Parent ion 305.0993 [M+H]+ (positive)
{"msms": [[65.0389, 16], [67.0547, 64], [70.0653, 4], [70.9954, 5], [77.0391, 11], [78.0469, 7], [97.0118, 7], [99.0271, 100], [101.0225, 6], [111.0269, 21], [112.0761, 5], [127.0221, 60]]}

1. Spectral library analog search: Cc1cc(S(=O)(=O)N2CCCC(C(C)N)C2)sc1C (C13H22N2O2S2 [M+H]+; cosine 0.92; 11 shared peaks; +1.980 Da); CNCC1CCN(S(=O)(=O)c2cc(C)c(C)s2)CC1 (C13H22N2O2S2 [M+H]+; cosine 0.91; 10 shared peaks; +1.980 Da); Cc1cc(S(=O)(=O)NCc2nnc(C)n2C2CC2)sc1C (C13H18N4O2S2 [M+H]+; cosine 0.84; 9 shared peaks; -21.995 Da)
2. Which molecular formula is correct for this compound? C12H20N2O3S2
3. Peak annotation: 111.0269 C6H7S+, 99.0271 C5H7S+, 67.0547 C5H7+
4. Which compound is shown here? 1-{4-[(4,5-dimethylthiophen-2-yl)sulfonyl]morpholin-2-yl}ethan-1-amine
5. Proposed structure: Cc1cc(S(=O)(=O)N2CCOC(C(C)N)C2)sc1C
6. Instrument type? Bruker timsTOF Pro 2
7. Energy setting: 60 eV
8. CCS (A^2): 167.8
